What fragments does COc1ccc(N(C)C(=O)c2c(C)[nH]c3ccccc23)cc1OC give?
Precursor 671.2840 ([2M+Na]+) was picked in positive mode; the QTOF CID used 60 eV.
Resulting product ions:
peakList = {
    347.138: 51,
    321.123: 3,
    214.084: 5,
    204.142: 3,
    194.118: 3,
    194.081: 33,
    168.104: 53,
    167.086: 6,
    166.087: 86,
    159.058: 3,
    158.060: 100,
    136.073: 3
}
